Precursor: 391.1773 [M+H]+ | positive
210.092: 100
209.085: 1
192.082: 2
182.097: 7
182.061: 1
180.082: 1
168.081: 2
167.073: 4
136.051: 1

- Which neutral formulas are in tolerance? C19H31FO3S2 (+0.4 ppm), C22H22N4O3 (+2.1 ppm), C13H32FN4O2PS2 (+3.1 ppm), C12H20F2N10O3 (+3.2 ppm), C14H29F2N2O6P (-8.0 ppm); 109 CHNOPSFCl formulas within 10 ppm
- Candidate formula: C22H22N4O3
- Precursor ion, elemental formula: C22H23N4O3+
- Fragment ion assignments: 210.092 C14H12NO+, 182.097 C13H12N+, 167.073 C12H9N+
- Which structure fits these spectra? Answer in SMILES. CCN(C(=O)c1cc2n(n1)CCO2)C(c1cccnc1)c1ccc2c(c1)CCO2
- MS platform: Bruker timsTOF Pro 2
- Energy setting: 40 eV
- CCS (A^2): 202.2
